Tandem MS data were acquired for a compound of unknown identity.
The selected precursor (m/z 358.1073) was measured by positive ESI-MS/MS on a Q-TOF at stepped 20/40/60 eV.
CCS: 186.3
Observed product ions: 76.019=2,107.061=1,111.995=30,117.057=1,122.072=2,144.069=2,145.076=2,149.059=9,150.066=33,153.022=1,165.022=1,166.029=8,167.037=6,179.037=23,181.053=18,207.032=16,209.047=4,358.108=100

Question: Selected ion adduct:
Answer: [M+H]+
Question: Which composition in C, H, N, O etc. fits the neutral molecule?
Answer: C17H16ClN5O2
Question: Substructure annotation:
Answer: amide, pyridine, imidazole, aryl chloride
Question: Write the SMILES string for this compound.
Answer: c1cc2nc(CC)c(C(=O)N3CCc4n[nH]c(=O)cc4C3)n2cc1Cl
